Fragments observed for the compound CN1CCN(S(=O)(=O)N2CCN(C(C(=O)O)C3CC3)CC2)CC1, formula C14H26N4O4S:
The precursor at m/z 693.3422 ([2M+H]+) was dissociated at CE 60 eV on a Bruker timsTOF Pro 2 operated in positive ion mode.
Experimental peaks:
LARGE, 30-100%	163.054
MEDIUM, 5-30%	70.067 [C4H8N+]; 99.092 [C5H11N2+]; 139.123 [C8H15N2+]; 149.037 [C4H9N2O2S+]; 164.048 [C4H10N3O2S+]
Collision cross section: 256.2
